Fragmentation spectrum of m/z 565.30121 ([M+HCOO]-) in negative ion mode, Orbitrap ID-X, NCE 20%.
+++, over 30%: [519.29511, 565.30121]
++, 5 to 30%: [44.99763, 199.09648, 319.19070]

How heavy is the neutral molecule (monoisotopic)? 520.3036
Which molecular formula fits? C29H44O8
Assign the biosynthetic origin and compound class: Terpenoids > Steroids > Ecdysteroids
Can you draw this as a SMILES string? CC1OC(=O)C(C)C1CC(O)C(C)(O)C1CCC2(O)C3=CC(=O)C4CC(O)C(O)CC4(C)C3CCC12C
Name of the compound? Cyasterone
In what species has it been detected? Ajuga reptans, Ajuga turkestanica and 8 more
